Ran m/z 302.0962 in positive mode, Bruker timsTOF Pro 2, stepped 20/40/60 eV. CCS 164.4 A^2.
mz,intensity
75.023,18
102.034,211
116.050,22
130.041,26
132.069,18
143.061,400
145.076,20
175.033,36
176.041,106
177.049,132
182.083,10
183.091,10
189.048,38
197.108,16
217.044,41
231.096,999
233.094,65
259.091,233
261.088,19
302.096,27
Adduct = [M+H-NH3]+
Formula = C15H18N4O2S
Smiles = Cc1nc2ccccc2nc1SC(C(=O)NC(N)=O)C(C)C
